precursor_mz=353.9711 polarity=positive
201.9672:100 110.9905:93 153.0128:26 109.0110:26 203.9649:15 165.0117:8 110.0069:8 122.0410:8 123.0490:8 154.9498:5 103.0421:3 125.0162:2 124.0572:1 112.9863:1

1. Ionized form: [M+H]+
2. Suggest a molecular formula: C13H9BrFN3OS
3. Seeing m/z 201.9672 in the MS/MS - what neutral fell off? C6H4N2OS
4. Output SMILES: Fc1cccc(Br)c1NCc1nnc(-c2cccs2)o1
5. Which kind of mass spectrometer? Bruker timsTOF Pro 2
6. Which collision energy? 40 eV
7. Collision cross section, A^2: 168.9
